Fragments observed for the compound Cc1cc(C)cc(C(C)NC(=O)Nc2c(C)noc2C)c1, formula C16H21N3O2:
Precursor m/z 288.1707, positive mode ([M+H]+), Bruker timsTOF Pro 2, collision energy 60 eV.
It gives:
intense | 105.071 91.055 115.055 117.071 133.102 118.078 131.086
moderate | 77.040 116.063 103.055 79.056 129.070
faint | 93.071 107.086
Collision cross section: 249.5
